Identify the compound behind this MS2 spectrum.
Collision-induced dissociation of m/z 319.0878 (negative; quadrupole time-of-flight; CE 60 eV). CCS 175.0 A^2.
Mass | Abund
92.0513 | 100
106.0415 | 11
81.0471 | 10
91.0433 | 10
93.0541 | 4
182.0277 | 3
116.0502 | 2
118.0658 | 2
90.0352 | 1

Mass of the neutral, [M-H]- basis: 319.0878 + 1.0073 = 320.0951 Da
Formula: C14H16N4O3S, +2.4 ppm, RDBE 9 (one of 74 candidates at 10 ppm).
Observed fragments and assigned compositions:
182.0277 C8H8NO2S-, loss of C6H7N3O
106.0415 C5H4N3-, loss of C9H11NO3S
92.0513 C6H6N-, loss of C8H9N3O3S
91.0433 C6H5N-, loss of C8H10N3O3S
81.0471 C4H5N2-, loss of C10H10N2O3S
Rough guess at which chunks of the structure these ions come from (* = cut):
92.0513 *Nc1ccccc1
91.0433 *Nc1ccccc1
81.0471 *c1cc(C)n[nH]1
Note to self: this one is Cc1cc(C(=O)N2CC(S(=O)(=O)Nc3ccccc3)C2)[nH]n1, C14H16N4O3S.
